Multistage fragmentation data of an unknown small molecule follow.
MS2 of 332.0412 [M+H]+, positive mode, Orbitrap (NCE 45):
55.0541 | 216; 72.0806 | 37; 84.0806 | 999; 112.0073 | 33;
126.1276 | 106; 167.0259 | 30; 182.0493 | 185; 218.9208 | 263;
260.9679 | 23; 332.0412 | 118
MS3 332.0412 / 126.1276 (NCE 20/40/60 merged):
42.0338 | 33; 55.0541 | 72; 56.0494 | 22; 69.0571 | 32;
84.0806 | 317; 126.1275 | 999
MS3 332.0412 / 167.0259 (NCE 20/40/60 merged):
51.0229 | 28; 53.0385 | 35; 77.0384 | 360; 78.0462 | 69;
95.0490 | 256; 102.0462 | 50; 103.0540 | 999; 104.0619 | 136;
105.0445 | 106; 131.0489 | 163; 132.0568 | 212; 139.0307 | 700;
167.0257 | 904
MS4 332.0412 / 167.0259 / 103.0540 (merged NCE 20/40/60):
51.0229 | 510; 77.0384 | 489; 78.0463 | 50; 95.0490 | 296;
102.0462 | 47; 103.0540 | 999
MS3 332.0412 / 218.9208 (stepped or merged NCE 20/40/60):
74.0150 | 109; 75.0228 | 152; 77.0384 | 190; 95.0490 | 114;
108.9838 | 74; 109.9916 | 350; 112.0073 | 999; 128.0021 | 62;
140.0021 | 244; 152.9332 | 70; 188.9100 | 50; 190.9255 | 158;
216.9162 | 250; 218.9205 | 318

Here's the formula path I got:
C14H20BrClNO+, minus C6H4BrClO gives C8H16N+
C14H20BrClNO+, minus C5H12BrN gives C9H8ClO+
C14H20BrClNO+, minus C7H15N gives C7H5BrClO+
formula: C14H19BrClNO
smiles: Clc1cc(Br)ccc1OCCCCN1CCCC1
